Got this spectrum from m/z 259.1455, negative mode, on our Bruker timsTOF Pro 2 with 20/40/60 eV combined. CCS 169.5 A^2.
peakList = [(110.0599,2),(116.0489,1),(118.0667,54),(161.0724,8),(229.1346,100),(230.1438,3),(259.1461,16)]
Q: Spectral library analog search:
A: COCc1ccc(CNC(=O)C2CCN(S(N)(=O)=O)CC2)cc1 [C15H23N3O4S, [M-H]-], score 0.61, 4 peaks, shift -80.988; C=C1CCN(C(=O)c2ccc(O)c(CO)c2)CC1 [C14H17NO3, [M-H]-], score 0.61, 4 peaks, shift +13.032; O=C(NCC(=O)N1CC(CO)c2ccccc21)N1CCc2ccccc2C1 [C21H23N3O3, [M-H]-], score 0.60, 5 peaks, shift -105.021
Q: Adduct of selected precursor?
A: [M-H]-
Q: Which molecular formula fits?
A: C15H20N2O2
Q: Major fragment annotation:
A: 229.1346 C14H17N2O-, 161.0724 C9H9N2O-, 118.0667 C8H8N-
Q: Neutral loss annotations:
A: CH2O (formaldehyde) to 229.1346
Q: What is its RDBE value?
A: 7
Q: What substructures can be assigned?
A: amide; pyridine
Q: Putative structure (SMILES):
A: C1OCC1(CC)CNC(=O)c1ccnc(C2CC2)c1
